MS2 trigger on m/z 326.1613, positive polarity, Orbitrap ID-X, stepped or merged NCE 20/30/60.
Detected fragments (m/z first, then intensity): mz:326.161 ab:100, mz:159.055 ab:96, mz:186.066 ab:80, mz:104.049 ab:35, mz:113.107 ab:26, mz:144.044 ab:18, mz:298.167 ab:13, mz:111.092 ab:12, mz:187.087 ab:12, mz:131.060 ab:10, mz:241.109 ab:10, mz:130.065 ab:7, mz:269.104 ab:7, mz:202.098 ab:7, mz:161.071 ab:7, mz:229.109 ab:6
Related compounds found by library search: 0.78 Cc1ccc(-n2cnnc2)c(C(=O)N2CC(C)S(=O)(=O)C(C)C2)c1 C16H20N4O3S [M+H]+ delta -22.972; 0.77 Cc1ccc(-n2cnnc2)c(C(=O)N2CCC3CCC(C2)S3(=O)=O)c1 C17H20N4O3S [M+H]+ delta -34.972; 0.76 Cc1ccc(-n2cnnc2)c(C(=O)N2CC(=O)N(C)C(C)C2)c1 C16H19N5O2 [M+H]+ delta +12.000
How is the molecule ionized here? [M+H]+
Neutral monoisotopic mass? 325.1539
Candidate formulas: C17H19N5O2 (+0.5 ppm), C13H24FNO7 (+1.1 ppm), C17H27NOS2 (+1.9 ppm), C12H22F3N5S (-2.4 ppm), C12H20ClN9 (+3.1 ppm); 15 CHNOPSFCl formulas within 5 ppm
Anyone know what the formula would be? C17H19N5O2
The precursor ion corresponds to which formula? C17H20N5O2+
Which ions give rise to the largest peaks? 186.066 C10H8N3O+, 113.107 C6H13N2+, 104.049 C7H6N+
double_bond_equivalents: 11
Canonical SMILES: Cc1ccc(-n2cnnc2)c(C(=O)N2CCN(C3CC3)C(=O)C2)c1
Name: 1-cyclopropyl-4-[5-methyl-2-(4H-1,2,4-triazol-4-yl)benzoyl]piperazin-2-one
